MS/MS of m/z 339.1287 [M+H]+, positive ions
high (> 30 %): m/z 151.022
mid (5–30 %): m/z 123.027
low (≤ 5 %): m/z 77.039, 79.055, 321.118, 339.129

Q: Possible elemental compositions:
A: C18H18N4OS (+3.8 ppm), C8H22ClF2N6O2P (+4.7 ppm), C10H22N6O3S2 (+5.7 ppm), C18H21F2O2P (-9.8 ppm); 69 CHNOPSFCl formulas within 10 ppm
Q: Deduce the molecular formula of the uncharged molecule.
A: C18H18N4OS
Q: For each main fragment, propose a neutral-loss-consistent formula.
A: 151.022 C8H7OS+; 123.027 C7H7S+
Q: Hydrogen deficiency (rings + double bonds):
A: 12
Q: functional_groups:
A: amide; thioether; benzene ring
Q: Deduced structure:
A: CCc1n[nH]c(-c2ccccc2NC(=O)c2ccccc2SC)n1
Q: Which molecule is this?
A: N-[2-(3-ethyl-1H-1,2,4-triazol-5-yl)phenyl]-2-(methylsulfanyl)benzamide
Q: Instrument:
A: Bruker timsTOF Pro 2
Q: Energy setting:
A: stepped 20/40/60 eV
Q: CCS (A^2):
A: 178.8
